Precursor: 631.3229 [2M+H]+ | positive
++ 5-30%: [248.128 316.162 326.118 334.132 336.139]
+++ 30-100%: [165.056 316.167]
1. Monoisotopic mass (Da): 315.1583
2. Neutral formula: C17H21N3O3
3. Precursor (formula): C34H43N6O6+
4. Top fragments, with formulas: 316.167 C17H22N3O3+, 248.128 C14H18NO3+, 165.056 C9H9O3+
5. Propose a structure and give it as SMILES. COc1cc(OC)cc(C(=O)N2CCCCC2c2cn[nH]c2)c1
6. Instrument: Bruker timsTOF Pro 2
7. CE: 40 eV
8. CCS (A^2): 246.5
